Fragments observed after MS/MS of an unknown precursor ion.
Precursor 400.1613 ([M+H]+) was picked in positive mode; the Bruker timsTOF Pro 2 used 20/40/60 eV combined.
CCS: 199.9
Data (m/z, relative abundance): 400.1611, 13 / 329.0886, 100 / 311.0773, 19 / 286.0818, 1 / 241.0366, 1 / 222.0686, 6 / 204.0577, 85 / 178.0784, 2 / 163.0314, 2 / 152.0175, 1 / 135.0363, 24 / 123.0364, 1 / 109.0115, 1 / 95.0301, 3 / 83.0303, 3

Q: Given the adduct [M+H]+, what is the neutral mass? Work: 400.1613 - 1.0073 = 399.1540 Da.
Mass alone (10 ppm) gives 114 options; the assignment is C20H22FN5OS, error +2.8 ppm, RDBE 12.
Peak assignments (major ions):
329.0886 C16H14FN4OS+, loss of pyrrolidine (C4H9N)
311.0773 C16H12FN4S+, loss of C4H11NO
204.0577 C10H7FN3O+, loss of C10H16N2S
95.0301 C6H4F+, loss of C14H19N5OS
Substructure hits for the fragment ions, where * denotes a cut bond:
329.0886 *C(CNC(=O)c1nc(C)n(-c2ccc(F)cc2)n1)c1cccs1
204.0577 *C(=O)c1nc(C)n(-c2ccc(F)cc2)n1
95.0301 *c1ccc(F)cc1
Solution: 1-(4-fluorophenyl)-5-methyl-N-[2-(pyrrolidin-1-yl)-2-(thiophen-2-yl)ethyl]-1H-1,2,4-triazole-3-carboxamide (C20H22FN5OS), SMILES Cc1nc(C(=O)NCC(c2cccs2)N2CCCC2)nn1-c1ccc(F)cc1.
